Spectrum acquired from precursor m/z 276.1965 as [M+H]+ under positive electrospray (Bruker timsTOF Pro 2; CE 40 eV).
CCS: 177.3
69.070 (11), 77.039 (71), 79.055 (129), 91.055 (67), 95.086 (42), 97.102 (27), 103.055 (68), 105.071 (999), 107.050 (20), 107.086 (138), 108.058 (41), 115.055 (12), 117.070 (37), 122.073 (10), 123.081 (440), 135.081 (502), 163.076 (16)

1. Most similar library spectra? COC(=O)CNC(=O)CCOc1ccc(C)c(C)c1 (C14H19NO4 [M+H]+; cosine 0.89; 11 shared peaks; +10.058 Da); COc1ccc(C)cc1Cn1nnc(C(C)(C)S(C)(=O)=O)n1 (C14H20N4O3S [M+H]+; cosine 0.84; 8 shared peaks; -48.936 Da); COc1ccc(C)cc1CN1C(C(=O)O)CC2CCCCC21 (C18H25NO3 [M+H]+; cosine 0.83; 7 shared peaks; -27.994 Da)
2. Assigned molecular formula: C17H25NO2
3. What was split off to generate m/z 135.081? C8H15NO
4. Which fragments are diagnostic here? 77.039 = phenyl
5. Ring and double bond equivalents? 6
6. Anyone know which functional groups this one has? amide; benzene ring
7. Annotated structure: C1CCCCCC1NC(=O)COc1cc(C)cc(C)c1
8. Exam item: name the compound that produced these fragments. N-cycloheptyl-2-(3,5-dimethylphenoxy)acetamide
